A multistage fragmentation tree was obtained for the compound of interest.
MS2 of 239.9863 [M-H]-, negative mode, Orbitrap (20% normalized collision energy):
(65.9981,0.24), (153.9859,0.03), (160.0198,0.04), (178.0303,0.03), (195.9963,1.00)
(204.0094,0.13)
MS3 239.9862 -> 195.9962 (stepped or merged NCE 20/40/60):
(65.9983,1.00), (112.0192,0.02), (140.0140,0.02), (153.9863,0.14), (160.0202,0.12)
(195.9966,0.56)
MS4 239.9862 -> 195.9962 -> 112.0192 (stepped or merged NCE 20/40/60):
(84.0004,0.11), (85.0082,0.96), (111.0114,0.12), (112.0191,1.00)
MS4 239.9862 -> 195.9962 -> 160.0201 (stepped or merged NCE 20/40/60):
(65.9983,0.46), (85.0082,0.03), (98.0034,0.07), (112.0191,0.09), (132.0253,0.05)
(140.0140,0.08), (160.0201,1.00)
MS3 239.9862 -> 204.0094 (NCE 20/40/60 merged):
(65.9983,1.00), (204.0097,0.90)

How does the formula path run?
C10H4ClFNO3- -(CO2)-> C9H4ClFNO- -(ClH)-> C9H3FNO-
C10H4ClFNO3- -(ClH)-> C10H3FNO3-
formula	C10H5ClFNO3
smiles	O=C(O)c1cnoc1-c1ccc(F)cc1Cl
